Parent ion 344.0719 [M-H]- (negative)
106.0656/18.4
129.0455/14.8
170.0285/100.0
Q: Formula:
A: C16H15N3O4S
Q: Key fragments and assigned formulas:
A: 170.0285 C7H8NO2S-; 129.0455 C8H5N2-
Q: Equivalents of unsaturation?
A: 11
Q: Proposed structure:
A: Cc1ccc(S(=O)(=O)NCc2nc3cc(C(=O)O)ccc3[nH]2)cc1
Q: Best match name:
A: 2-[(4-methylbenzenesulfonamido)methyl]-1H-1,3-benzodiazole-5-carboxylic acid
Q: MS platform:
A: Bruker timsTOF Pro 2
Q: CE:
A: 40 eV
Q: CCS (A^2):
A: 182.1
